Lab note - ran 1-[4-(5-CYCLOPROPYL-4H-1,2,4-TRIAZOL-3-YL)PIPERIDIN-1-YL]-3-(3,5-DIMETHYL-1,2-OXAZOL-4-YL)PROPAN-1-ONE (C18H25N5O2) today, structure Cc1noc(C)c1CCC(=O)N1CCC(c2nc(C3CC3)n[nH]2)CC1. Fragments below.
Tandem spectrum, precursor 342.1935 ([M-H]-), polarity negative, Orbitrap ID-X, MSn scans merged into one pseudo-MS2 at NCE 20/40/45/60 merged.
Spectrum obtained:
{191.130, 100}; {134.072, 21}; {189.114, 15}; {342.193, 13}; {147.080, 5}
{160.088, 4}; {121.065, 4}; {162.104, 3}; {161.083, 2}; {41.014, 2}
